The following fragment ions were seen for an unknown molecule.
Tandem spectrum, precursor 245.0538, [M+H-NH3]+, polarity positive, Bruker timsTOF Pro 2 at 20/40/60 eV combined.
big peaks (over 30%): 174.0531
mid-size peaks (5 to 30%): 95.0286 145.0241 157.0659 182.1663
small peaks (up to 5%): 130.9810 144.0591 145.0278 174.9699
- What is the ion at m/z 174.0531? C8H7F3N+
- Which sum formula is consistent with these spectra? C10H10F3N3O2
- Rings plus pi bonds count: 6
- 2D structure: c1cc(NCC(=O)NC(N)=O)cc(C(F)(F)F)c1
